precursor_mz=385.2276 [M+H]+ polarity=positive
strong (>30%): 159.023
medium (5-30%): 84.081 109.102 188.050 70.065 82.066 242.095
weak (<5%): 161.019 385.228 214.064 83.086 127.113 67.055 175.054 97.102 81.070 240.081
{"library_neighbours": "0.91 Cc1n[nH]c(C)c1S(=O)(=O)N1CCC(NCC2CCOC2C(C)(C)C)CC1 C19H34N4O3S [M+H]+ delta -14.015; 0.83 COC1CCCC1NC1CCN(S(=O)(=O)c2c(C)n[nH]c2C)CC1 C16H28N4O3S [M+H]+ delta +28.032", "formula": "C18H32N4O3S", "fragments": "242.095 C10H16N3O2S+, 109.102 C8H13+, 84.081 C5H10N+, 82.066 C5H8N+, 70.065 C4H8N+", "diagnostic_ions": "84.081 = tetrahydropyridinium (piperidine type)", "smiles": "Cc1n[nH]c(C)c1S(=O)(=O)N1CCC(NCC2CCOC2C(C)C)CC1", "instrument": "Bruker timsTOF Pro 2", "collision_energy": "40 eV", "ccs": "189.7"}
